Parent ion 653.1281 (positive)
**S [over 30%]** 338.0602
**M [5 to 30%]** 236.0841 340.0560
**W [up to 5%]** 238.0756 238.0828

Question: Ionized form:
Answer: [2M+Na]+
Question: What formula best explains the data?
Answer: C14H18ClNO3S
Question: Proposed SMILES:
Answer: CS(=O)(=O)CC1CCCN1C(=O)Cc1ccc(Cl)cc1
Question: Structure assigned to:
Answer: 2-(4-chlorophenyl)-1-[(2R)-2-(methanesulfonylmethyl)pyrrolidin-1-yl]ethan-1-one
Question: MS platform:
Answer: Bruker timsTOF Pro 2
Question: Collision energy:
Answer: 60 eV
Question: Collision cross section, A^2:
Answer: 232.6
